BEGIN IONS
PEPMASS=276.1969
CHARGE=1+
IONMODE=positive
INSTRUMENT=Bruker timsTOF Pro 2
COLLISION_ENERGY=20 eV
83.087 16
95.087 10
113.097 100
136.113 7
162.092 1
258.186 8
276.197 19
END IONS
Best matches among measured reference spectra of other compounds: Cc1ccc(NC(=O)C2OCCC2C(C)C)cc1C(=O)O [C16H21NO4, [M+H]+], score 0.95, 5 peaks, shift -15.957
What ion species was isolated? [M+H]+
Formula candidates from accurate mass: C14H26FNO3 (-0.2 ppm), C17H25NO2 (+4.0 ppm), C12H26ClN5 (+7.1 ppm), C14H29NO2S (-8.3 ppm), C12H23F2N5 (-9.2 ppm); 7 CHNOPSFCl formulas within 10 ppm
Which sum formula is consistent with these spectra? C17H25NO2
Can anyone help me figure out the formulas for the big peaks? 258.186 C17H24NO+, 136.113 C9H14N+, 113.097 C7H13O+, 95.087 C7H11+, 83.087 C6H11+
Characteristic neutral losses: H2O (water) to 258.186
Suggested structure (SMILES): Cc1cc(C)c(NC(=O)C2OCCC2C(C)C)c(C)c1
